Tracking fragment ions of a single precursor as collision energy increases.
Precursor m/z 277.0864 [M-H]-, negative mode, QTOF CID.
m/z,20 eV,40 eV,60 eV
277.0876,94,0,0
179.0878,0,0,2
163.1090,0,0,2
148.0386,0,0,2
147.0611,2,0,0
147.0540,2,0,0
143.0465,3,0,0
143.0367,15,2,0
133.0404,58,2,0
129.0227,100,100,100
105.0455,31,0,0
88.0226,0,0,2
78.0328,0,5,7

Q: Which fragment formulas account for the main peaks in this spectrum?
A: 133.0404 C7H5N2O-; 129.0227 C5H6ClN2-; 105.0455 C6H5N2-
Q: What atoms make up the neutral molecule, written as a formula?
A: C13H15ClN4O
Q: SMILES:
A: Cc1nn(CC(=O)NCc2ccncc2)c(C)c1Cl
